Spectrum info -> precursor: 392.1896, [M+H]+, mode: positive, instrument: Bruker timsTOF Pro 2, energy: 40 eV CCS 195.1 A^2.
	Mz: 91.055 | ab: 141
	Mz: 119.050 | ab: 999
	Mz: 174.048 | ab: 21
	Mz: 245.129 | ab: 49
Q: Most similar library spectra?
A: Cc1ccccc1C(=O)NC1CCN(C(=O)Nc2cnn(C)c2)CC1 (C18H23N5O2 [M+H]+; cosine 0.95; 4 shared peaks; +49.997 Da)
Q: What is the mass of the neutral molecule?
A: 391.1820
Q: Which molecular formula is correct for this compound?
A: C19H23F2N5O2
Q: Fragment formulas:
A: 245.129 C14H17N2O2+
Q: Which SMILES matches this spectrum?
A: Cc1ccc(C(=O)NC2CCN(C(=O)Nc3cnn(CC(F)F)c3)CC2)cc1
